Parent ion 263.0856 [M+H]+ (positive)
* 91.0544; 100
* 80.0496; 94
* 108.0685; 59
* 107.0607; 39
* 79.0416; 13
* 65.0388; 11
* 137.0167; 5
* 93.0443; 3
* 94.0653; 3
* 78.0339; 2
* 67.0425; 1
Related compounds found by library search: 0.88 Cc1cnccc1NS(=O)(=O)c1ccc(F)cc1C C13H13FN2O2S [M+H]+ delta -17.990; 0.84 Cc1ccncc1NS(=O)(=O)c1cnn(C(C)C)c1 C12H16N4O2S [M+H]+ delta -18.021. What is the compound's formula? C13H14N2O2S. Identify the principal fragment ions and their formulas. 108.0685 C6H8N2+, 91.0544 C7H7+, 80.0496 C5H6N+. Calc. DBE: 8. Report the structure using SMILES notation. Cc1ccncc1NS(=O)(=O)Cc1ccccc1. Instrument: Bruker timsTOF Pro 2. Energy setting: 60 eV. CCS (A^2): 155.9.
